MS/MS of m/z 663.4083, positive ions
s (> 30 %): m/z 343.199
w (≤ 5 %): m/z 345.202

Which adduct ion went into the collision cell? [2M+Na]+. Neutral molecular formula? C18H28N2O3. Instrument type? Bruker timsTOF Pro 2. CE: 40 eV. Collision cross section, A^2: 273.1.
